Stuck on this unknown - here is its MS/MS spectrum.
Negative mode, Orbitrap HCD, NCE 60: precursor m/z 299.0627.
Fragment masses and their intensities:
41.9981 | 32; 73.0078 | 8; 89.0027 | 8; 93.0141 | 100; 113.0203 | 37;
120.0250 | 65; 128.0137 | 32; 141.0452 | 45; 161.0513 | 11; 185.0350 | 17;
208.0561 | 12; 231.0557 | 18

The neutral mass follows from [M-H]- as 299.0627 + 1.0073 = 300.0700 Da.
Against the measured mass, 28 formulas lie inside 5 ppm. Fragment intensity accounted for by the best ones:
C19H9FN2O +0.3 ppm, 86%
C11H11ClF2N6 -0.7 ppm, 85%
C9H7F3N8O +1.6 ppm, 91%
C16H10F2N2O2 -3.5 ppm, 100%
C7H12F3N6O2P -3.9 ppm, 100%
Result: C16H10F2N2O2 (-3.5 ppm, RDBE 12). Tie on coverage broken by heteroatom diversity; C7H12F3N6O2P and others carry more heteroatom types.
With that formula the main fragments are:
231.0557 C15H7N2O-, loss of CH2F2O
185.0350 C10H5N2O2-, loss of C6H4F2
161.0513 C9H6FN2-, loss of C7H3FO2
141.0452 C9H5N2-, loss of C7H4F2O2
120.0250 C7H3FN-, loss of C9H6FNO2
113.0203 C6H3F2-, loss of C10H6N2O2
93.0141 C6H2F-, loss of C10H7FN2O2
73.0078 C6H-, loss of C10H8F2N2O2
41.9981 CNO-, loss of C15H9F2NO; cyanate
Possible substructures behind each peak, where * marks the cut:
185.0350 *C(=O)Nc1nc(-c2ccccc2)co1
113.0203 *c1ccc(F)cc1F
The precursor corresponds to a C16H10F2N2O2 species with structure Fc1ccc(C(=O)Nc2nc(-c3ccccc3)co2)c(F)c1.
